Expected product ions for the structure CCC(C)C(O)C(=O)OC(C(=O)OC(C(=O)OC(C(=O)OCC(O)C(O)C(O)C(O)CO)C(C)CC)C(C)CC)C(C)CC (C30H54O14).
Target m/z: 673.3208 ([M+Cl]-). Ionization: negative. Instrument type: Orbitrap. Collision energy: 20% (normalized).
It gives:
| Peak m/z | Int. | label |
| :-: | :-: | :-: |
| 131.0711 | 1000 | C6H11O3- |
| 181.0713 | 531 | C6H13O6- |
| 245.1383 | 414 | C12H21O5- |
| 359.2053 | 728 | C18H31O7- |
| 473.2741 | 306 | C24H41O9- |
| 673.3158 | 102 |  |
